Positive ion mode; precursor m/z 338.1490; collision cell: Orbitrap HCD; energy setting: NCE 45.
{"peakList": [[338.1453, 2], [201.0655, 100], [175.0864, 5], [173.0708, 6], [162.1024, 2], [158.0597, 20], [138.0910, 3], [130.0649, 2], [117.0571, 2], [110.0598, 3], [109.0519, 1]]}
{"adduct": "[M+H]+", "neutral_mass": "337.1426", "candidate_formulas": "C19H19N3O3 (-2.7 ppm), C12H24FN5OS2 (+3.2 ppm), C12H24N3O6P (+4.3 ppm); 24 CHNOPSFCl formulas within 5 ppm", "formula": "C19H19N3O3", "fragments": "201.0655 C11H9N2O2+, 175.0864 C10H11N2O+, 173.0708 C10H9N2O+, 158.0597 C10H8NO+, 138.0910 C8H12NO+", "rdbe": "12", "smiles": "CCOc1ccccc1NC(=O)NCc1ccc(-c2ccco2)nc1"}
